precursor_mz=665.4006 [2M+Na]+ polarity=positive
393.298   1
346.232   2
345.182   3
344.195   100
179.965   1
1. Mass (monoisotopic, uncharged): 321.2052
2. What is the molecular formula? C17H27N3O3
3. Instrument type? Bruker timsTOF Pro 2
4. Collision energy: stepped 20/40/60 eV
5. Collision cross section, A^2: 274.6
